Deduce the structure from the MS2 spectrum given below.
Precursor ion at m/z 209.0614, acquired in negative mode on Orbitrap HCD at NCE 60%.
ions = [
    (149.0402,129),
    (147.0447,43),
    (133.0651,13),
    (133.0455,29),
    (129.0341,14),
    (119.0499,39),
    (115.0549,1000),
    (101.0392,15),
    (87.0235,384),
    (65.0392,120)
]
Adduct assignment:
[M-H]-
What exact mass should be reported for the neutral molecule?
210.0692
Which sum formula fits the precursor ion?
C11H10FO3-
What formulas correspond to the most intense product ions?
149.0402 C9H6FO-, 147.0447 C9H7O2-, 119.0499 C8H7O-, 115.0549 C9H7-, 87.0235 C7H3-
Which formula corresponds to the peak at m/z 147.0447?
C9H7O2-
Fragment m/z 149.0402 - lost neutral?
C2H4O2
Determine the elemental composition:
C11H11FO3
Calc. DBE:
6
Annotated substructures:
carboxylic acid, methoxy, benzene ring, aryl fluoride
Connectivity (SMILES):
COc1cc(C2CC2C(=O)O)ccc1F
